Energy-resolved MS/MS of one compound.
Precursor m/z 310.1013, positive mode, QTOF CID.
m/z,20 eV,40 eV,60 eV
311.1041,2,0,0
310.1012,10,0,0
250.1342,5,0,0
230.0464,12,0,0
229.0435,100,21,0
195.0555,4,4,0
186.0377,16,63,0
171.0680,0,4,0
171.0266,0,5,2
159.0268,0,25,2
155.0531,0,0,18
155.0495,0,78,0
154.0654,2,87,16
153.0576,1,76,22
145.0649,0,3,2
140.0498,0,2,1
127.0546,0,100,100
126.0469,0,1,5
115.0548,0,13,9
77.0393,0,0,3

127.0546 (C10H7+) becomes the base peak at high energy, while 229.0435 (C12H9N2OS+) holds that role at low energy.
Precursor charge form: [M+H]+. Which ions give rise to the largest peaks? 229.0435 C12H9N2OS+; 127.0546 C10H7+. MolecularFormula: C17H15N3OS. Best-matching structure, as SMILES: CC(CCC#N)Sc1nnc(-c2ccc3ccccc3c2)o1.
